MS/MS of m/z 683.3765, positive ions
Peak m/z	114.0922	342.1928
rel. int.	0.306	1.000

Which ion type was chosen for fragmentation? [2M+H]+. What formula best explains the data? C18H23N5O2. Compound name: (2S,4S)-4-methoxy-1-methyl-2-{3-phenyl-5H,6H,7H,8H-[1,2,4]triazolo[4,3-a]pyrazine-7-carbonyl}pyrrolidine. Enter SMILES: COC1CC(C(=O)N2CCn3c(nnc3-c3ccccc3)C2)N(C)C1. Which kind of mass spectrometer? Bruker timsTOF Pro 2. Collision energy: 40 eV. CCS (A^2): 295.9.
